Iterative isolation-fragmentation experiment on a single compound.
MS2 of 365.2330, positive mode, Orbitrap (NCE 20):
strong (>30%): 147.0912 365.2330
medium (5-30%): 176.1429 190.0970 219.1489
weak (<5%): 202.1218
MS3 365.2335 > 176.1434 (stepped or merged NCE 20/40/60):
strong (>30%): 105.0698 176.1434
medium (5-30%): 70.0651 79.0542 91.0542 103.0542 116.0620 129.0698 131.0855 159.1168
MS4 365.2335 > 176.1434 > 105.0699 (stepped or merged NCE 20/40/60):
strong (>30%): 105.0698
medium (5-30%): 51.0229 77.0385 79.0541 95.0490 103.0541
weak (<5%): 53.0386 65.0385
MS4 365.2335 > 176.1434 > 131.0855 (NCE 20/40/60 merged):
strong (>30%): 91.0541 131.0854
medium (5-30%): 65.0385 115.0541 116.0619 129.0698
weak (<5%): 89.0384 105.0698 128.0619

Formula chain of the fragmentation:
C22H29N4O+ -(C10H11N3O)-> C12H18N+ -(C4H9N)-> C8H9+
C22H29N4O+ -(C10H11N3O)-> C12H18N+ -(C2H7N)-> C10H11+
Which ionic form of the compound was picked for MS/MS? [M+H]+. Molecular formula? C22H28N4O. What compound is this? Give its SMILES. Cc1ccc(CC2CCCN2C(=O)NC2CCCc3nc(C)ncc32)cc1.
